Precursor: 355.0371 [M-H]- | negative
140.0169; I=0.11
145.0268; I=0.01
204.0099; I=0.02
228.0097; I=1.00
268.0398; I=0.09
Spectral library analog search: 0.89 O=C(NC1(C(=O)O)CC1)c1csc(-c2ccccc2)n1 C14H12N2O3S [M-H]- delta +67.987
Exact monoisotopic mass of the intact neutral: 356.0442
Which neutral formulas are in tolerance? C15H11F3N2O3S (+0.4 ppm), C12H16Cl2F2N4S (+0.8 ppm), C12H18ClF5S2 (-4.2 ppm), C15H14F2N2O2S2 (-5.9 ppm), C9H14ClFN6O4S (-7.3 ppm); 160 CHNOPSFCl formulas within 10 ppm
What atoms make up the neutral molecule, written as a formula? C15H11F3N2O3S
Formula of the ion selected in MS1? C15H10F3N2O3S-
Canonical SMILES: O=C(NC1(C(=O)O)CC1)c1csc(-c2cccc(C(F)(F)F)c2)n1
MS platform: Bruker timsTOF Pro 2
CE: 40 eV
CCS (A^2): 186.6
